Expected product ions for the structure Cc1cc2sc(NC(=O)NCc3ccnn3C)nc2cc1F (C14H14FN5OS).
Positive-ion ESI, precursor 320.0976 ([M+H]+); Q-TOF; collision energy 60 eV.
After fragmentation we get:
83.0614 (10), 95.0612 (100), 97.0459 (5), 124.0561 (7), 138.0363 (4), 138.0671 (29), 141.0050 (4), 141.0182 (24), 154.0129 (4), 156.0288 (14), 168.0161 (30), 181.0236 (5), 182.0080 (20), 183.0397 (37), 209.0193 (12)
